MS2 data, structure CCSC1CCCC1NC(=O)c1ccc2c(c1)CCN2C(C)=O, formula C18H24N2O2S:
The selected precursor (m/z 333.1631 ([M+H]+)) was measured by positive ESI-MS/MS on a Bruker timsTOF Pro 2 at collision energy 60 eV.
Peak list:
data <- data.frame(moz = c(91.054, 117.058, 118.066, 146.061),
  intensity = c(12, 13, 77, 100),
  ion = c("C7H7+", "C8H7N+", "C8H8N+", "C9H8NO+"))
Ion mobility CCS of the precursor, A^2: 184.4
